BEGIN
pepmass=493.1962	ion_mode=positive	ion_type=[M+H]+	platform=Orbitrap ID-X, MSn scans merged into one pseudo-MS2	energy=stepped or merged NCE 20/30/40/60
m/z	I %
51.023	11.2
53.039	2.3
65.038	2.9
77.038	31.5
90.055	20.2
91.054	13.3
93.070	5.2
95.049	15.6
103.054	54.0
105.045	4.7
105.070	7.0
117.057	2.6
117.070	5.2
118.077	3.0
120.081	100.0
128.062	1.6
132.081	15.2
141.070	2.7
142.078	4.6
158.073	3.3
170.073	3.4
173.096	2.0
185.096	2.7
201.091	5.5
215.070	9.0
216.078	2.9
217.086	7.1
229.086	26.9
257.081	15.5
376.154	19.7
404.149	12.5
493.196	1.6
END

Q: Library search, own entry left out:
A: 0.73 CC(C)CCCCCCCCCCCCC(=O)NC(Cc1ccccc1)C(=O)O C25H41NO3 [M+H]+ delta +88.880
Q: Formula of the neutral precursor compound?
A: C27H28N2O7
Q: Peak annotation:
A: 229.086 C14H13O3+; 120.081 C8H10N+; 103.054 C8H7+; 90.055 C3H8NO2+; 77.038 C6H5+
Q: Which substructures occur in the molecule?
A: carboxylic acid; amide; benzene ring
Q: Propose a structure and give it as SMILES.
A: Cc1cc(OCC(=O)NC(Cc2ccccc2)C(=O)NCCC(=O)O)c2c3c(c(=O)oc2c1)CCC3
Q: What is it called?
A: EiM07-17368
